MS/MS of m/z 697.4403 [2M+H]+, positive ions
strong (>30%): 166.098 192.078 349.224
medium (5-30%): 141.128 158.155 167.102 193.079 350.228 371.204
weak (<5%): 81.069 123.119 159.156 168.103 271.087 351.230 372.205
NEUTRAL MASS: 348.2161
FORMULA: C18H28N4O3
FRAGMENTS: 349.224 C18H29N4O3+, 192.078 C9H10N3O2+, 166.098 C8H12N3O+, 158.155 C9H20NO+, 141.128 C9H17O+
SMILES: N(C)(C)C(=O)c1ccnc(NC(=O)NCC(C)(C)C2CCOCC2)c1
INSTRUMENT: Bruker timsTOF Pro 2
COLLISION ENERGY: 60 eV
CCS: 261.0
